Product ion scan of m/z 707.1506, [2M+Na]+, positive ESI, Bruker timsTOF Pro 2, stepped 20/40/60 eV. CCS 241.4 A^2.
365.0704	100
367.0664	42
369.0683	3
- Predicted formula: C15H19ClN2O3S
